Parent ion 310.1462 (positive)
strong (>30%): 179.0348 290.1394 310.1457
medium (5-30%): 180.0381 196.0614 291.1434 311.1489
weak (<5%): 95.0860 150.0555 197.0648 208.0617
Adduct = [M+H]+
Formula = C16H20FNO4
Neutral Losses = FH (hydrogen fluoride) to 290.1394
Smiles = O=C(O)COc1cccc(C(=O)NCC2CCCC(F)C2)c1
Instrument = Bruker timsTOF Pro 2
Collision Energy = 20 eV
